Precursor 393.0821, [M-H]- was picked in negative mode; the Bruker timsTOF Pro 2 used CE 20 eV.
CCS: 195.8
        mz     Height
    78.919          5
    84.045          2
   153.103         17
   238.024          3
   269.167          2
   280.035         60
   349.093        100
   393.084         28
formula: C18H23BrN2O3
neutral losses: CO2 (carbon dioxide) to 349.093
diagnostic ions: 78.919 = bromide
rdbe: 8
smiles: CCC(c1ccc(Br)cc1)N1CCN(C(=O)C2(C(=O)O)CC2)CC1
name: 1-{4-[1-(4-bromophenyl)propyl]piperazine-1-carbonyl}cyclopropane-1-carboxylic acid
